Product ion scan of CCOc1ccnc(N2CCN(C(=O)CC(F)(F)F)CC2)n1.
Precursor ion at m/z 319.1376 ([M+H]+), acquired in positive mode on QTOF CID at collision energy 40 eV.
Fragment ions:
90.999  3, 96.044  3, 111.006  6, 134.042  4, 138.067  100, 154.048  34, 164.082  8, 166.099  3, 180.063  19, 181.109  34, 208.053  13, 209.141  3, 233.084  14, 271.101  29, 291.107  28, 299.133  3
Ion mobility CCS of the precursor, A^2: 167.1
